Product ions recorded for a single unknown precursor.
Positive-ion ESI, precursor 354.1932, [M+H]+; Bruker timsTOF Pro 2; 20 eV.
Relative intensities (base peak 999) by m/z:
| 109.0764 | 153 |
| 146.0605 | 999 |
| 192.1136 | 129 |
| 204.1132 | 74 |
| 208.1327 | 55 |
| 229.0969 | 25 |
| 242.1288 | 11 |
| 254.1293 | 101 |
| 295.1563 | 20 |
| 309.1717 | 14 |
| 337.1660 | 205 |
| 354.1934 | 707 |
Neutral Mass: 353.1852
Precursor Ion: C19H24N5O2+
Fragments: 337.1660 C19H21N4O2+; 146.0605 C9H8NO+; 109.0764 C6H9N2+
Neutral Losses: H3N (ammonia) to 337.1660
Formula: C19H23N5O2
Rdbe: 11
Groups: lactam; methoxy; secondary amine; nitrile; benzene ring; pyrazole
Smiles: CCn1nccc1C1NC(=O)CCC1NCc1ccc(OC)c(C#N)c1
